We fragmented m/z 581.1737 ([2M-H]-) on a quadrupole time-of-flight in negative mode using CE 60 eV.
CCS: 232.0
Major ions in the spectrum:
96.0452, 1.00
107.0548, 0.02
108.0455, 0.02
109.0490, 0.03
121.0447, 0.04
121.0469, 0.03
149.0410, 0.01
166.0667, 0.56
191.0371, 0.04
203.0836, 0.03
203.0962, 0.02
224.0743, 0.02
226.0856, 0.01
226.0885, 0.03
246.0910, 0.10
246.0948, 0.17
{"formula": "C15H14FNO4", "fragments": "121.0447 C8H6F-; 96.0452 C5H6NO-", "smiles": "O=C(CCc1cccc(F)c1)NCc1ccc(C(=O)O)o1"}
